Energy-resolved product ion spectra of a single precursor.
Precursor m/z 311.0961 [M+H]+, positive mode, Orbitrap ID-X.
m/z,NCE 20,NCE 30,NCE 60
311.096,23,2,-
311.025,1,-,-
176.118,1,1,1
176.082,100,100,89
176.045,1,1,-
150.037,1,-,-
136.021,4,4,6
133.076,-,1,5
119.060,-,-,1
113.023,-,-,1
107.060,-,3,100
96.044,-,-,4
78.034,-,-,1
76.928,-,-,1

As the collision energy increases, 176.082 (C9H10N3O+) gives way to 107.060 (C6H7N2+) as the dominant ion.
{"formula": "C16H14N4OS", "smiles": "O=C(NC1CN(c2ccccn2)C1)c1nc2ccccc2s1"}
